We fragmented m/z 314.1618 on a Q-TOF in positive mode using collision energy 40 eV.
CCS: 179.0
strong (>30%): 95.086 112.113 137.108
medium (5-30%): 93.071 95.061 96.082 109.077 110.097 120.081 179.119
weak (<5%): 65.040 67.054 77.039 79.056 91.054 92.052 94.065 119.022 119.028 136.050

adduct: [M+H]+
precursor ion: C16H20N5O2+
formula: C16H19N5O2
groups: amide, nitrile
smiles: Cc1nc(C2(NC(=O)c3cc(C#N)c[nH]3)CCCCCC2)no1
